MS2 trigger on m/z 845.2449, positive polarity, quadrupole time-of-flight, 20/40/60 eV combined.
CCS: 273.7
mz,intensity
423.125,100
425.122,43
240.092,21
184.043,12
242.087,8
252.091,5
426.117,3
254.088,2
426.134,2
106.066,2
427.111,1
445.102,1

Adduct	[2M+H]+
Formula	C19H23ClN4O3S
Precursor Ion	C38H47Cl2N8O6S2+
Smiles	CS(=O)(=O)Nc1ccc(CNc2ncc(C(=O)N3CCCCC3)cc2Cl)cc1
